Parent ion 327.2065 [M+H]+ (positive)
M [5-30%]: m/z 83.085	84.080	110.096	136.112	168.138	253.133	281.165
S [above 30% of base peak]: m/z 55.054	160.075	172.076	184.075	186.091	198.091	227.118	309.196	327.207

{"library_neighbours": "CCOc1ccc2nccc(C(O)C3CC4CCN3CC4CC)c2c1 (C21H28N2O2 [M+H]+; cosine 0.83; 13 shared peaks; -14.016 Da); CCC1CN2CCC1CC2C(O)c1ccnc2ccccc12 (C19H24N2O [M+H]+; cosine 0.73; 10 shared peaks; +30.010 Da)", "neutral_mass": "326.1994", "formula": "C20H26N2O2", "class": "Alkaloids and derivatives / Cinchona alkaloids", "np_class": "Alkaloids > Tryptophan alkaloids", "smiles": "CCC1CN2CCC1CC2C(O)c1ccnc2ccc(OC)cc12", "name": "hydroquinidine", "reported_from": "Cinchona calisaya, Cinchona pubescens", "instrument": "Orbitrap ID-X", "collision_energy": "NCE 45"}
